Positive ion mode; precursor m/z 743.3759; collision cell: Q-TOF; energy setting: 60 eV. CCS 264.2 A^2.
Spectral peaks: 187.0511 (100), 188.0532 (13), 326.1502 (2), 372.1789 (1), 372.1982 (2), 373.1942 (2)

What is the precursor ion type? [2M+H]+
What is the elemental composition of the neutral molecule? C20H25N3O4
Assigned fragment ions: 187.0511 C10H7N2O2+
Suggested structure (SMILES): CCOC(=O)CCC1CCCN(C(=O)c2ccc(-c3nnc(C)o3)cc2)C1
